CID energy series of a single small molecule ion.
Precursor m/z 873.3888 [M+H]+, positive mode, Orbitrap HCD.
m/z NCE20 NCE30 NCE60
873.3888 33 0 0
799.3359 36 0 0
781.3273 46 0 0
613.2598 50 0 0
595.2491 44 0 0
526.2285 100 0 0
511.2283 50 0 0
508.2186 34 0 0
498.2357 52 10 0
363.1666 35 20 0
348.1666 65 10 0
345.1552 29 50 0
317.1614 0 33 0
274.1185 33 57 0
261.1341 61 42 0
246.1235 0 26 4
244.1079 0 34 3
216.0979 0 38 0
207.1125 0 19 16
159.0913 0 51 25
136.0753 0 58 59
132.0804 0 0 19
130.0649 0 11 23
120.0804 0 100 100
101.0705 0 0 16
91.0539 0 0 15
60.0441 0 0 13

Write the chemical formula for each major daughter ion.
781.3273 C35H45N10O11+, 508.2186 C26H30N5O6+, 363.1666 C17H23N4O5+, 348.1666 C16H22N5O4+, 345.1552 C17H21N4O4+, 317.1614 C16H21N4O3+, 261.1341 C13H17N4O2+, 246.1235 C13H16N3O2+
Predicted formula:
C42H52N10O11
Deduced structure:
CC(NC(=O)CN)C(=O)NC(CO)C(=O)NC(Cc1ccccc1)C(=O)NC(Cc1ccc(O)cc1)C(=O)NC(CO)C(=O)NC(Cc1c[nH]c2ccccc12)C(=O)NCC(N)=O
Exam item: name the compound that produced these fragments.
Leucokinin VIII
